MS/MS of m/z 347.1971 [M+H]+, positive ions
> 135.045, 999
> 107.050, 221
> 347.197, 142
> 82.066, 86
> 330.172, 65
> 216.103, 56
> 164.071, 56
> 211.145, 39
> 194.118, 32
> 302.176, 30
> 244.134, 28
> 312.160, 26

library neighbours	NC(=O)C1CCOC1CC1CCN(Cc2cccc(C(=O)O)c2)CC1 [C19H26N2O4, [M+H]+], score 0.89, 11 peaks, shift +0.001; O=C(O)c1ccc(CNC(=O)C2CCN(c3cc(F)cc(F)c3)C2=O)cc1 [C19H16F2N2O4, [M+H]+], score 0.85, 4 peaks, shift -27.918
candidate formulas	C11H28ClFN6O3 (+0.8 ppm), C19H26N2O4 (+1.6 ppm), C14H24F2N6O2 (-8.8 ppm); 39 CHNOPSFCl formulas within 10 ppm
formula	C19H26N2O4
precursor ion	C19H27N2O4+
neutral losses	H3N (ammonia) to 330.172
groups	carboxylic acid, amide, tertiary amine, benzene ring, piperidine
name	4-[(4-{[(2R,3R)-3-carbamoyloxolan-2-yl]methyl}piperidin-1-yl)methyl]benzoic acid
smiles	NC(=O)C1CCOC1CC1CCN(Cc2ccc(C(=O)O)cc2)CC1
instrument	Bruker timsTOF Pro 2
collision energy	40 eV
ccs	184.9
